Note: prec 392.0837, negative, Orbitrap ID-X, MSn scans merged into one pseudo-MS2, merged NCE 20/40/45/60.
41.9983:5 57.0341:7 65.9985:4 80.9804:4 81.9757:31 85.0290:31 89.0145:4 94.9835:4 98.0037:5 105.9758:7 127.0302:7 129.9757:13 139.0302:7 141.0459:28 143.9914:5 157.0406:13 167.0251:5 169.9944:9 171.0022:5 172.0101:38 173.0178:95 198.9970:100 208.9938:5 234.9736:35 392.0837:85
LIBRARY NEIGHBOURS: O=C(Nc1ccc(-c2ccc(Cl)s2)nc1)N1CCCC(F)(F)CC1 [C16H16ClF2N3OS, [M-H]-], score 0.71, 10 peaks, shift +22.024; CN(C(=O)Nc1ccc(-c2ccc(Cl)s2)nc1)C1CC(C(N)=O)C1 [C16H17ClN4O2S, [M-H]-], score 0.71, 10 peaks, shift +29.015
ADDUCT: [M-H]-
NEUTRAL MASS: 393.0914
CANDIDATE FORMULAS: C18H20ClN3O3S (-1.1 ppm), C27H11N3O (+1.9 ppm), C16H19N5O3S2 (-5.0 ppm); 80 CHNOPSFCl formulas within 5 ppm
FORMULA: C18H20ClN3O3S
PRECURSOR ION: C18H19ClN3O3S-
SMILES: O1C(C)CN(C(=O)Nc2cccnc2-c2ccc(Cl)s2)CC12CCOC2
